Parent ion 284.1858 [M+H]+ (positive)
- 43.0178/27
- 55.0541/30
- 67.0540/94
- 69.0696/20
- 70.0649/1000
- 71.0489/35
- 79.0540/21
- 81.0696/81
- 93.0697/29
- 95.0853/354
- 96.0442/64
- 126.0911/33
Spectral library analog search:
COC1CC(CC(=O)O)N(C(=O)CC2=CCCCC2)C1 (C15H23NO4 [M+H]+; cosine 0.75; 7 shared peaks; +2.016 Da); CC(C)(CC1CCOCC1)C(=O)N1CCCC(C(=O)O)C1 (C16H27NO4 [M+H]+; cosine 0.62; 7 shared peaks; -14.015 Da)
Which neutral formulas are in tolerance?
C15H25NO4 (+0.6 ppm), C8H25N7O2S (-1.8 ppm), C12H26FNO5 (-3.5 ppm); 7 CHNOPSFCl formulas within 5 ppm
Anyone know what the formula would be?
C15H25NO4
Fragment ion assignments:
126.0911 C7H12NO+; 96.0442 C5H6NO+; 95.0853 C7H11+; 81.0696 C6H9+; 71.0489 C4H7O+; 70.0649 C4H8N+; 67.0540 C5H7+
Determine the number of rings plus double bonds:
4
Annotation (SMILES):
CC(C(=O)CCCCC(O)C(C)O)C(=O)N1C=CCC1
Instrument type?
Orbitrap ID-X
CE:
NCE 60%
